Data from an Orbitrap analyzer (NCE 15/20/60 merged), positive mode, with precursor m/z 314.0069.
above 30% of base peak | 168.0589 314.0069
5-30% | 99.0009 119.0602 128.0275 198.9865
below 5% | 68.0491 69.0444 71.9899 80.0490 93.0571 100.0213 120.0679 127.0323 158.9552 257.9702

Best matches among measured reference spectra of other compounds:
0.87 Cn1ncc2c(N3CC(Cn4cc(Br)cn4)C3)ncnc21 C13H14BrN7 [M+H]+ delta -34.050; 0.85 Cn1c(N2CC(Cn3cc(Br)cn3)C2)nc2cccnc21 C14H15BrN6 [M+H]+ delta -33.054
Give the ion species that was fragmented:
[M+H]+
Molecular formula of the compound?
C10H12BrN5S
Compute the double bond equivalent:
7
Proposed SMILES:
Cc1nnc(N2CC(Cn3cc(Br)cn3)C2)s1
